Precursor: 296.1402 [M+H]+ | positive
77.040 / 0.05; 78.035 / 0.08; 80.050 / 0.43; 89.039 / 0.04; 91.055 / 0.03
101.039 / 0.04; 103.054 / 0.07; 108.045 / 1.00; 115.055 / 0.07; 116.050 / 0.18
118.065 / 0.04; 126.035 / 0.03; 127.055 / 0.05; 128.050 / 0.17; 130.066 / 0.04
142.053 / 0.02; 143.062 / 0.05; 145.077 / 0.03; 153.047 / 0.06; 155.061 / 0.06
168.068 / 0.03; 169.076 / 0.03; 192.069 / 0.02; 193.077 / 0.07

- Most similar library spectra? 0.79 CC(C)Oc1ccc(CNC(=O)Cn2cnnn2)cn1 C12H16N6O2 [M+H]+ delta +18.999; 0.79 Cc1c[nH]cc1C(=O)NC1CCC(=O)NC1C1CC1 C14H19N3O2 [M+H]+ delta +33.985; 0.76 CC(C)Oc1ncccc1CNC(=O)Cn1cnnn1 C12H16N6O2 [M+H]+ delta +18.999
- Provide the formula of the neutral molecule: C17H17N3O2
- Groups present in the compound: amide; nitrile; benzene ring; morpholine
- Suggested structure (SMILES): C1COC(c2cccc(C#N)c2)CN1C(=O)c1[nH]ccc1C
- Instrument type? Bruker timsTOF Pro 2
- CE: 60 eV
- Collision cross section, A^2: 169.8
